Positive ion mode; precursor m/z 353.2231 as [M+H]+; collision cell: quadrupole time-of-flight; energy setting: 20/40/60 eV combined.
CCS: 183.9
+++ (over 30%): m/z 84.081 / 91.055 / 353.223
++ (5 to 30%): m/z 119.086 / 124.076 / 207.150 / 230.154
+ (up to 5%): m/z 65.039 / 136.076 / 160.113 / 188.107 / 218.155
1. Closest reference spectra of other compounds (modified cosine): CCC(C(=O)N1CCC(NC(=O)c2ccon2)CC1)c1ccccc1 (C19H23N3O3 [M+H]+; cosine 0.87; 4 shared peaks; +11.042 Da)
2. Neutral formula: C22H28N2O2
3. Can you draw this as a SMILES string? CCC(C(=O)N1CCC(Nc2cccc(OC)c2)CC1)c1ccccc1
